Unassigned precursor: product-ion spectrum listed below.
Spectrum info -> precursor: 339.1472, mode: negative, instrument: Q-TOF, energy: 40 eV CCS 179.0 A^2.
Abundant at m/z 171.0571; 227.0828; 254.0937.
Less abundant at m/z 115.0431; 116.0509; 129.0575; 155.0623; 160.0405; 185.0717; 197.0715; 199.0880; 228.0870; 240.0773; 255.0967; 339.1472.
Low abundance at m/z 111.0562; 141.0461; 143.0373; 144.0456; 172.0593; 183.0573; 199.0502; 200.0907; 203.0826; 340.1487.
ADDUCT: [M-H]-
NEUTRAL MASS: 340.1535
PRECURSOR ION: C18H19N4O3-
FRAGMENTS: 227.0828 C13H11N2O2-; 199.0880 C12H11N2O-; 185.0717 C11H9N2O-; 171.0571 C10H7N2O-; 115.0431 C8H5N-
FORMULA: C18H20N4O3
RDBE: 11
GROUPS: amide; benzene ring; indole; morpholine
SMILES: CC(C)c1nnc(C2CN(C(=O)c3ccc4cc[nH]c4c3)CCO2)o1
NAME: 6-{2-[5-(propan-2-yl)-1,3,4-oxadiazol-2-yl]morpholine-4-carbonyl}-1H-indole
